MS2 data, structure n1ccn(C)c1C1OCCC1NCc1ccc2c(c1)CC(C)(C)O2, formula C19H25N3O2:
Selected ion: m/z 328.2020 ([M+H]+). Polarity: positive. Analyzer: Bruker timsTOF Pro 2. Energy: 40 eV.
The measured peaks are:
91.0551:5[C7H7+] 119.0500:12[C8H7O+] 133.0660:2[C9H9O+] 143.0864:4[C11H11+] 161.0971:100[C11H13O+]
CCS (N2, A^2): 178.5
